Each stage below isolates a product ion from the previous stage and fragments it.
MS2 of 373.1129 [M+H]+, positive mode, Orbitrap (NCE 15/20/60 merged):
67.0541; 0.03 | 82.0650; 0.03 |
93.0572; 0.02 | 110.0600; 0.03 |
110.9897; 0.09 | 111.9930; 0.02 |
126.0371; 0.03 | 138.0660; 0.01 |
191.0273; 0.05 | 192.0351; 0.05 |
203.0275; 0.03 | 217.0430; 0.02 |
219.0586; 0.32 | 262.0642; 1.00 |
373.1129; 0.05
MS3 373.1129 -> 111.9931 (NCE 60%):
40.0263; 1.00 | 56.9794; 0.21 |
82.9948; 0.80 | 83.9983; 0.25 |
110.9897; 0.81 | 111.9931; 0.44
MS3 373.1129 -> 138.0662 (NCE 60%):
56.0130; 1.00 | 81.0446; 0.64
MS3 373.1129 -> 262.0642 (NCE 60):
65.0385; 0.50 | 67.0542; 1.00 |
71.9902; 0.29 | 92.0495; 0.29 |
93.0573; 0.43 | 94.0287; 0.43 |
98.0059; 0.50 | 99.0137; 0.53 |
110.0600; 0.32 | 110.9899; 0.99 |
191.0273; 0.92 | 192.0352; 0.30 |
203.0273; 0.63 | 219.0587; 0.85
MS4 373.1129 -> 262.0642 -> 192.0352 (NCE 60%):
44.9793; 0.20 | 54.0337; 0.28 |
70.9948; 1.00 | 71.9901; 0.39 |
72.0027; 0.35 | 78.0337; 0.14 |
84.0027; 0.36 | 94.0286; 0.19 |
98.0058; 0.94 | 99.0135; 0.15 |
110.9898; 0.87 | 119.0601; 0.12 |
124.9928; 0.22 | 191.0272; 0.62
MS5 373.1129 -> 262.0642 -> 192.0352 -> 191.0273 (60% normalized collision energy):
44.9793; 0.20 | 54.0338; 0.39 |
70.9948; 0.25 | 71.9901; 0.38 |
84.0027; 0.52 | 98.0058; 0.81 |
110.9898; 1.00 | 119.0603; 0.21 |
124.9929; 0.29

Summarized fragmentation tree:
C18H18FN4O2S+ -(C6H6FN)-> C12H12N3O2S+ -(C3H4NO)-> C9H8N2OS+ -(H)-> C9H7N2OS+
What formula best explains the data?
C18H17FN4O2S
Structure, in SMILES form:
C1CN(C(=O)Nc2ccc(F)cc2)CCC1c1nnc(-c2ccco2)s1
